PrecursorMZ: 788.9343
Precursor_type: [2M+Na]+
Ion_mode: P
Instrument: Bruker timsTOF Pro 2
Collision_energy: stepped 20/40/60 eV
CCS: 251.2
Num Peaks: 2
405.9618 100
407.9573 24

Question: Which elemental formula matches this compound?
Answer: C17H10BrN3OS
Question: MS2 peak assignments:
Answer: 405.9618 C17H10BrN3NaOS+
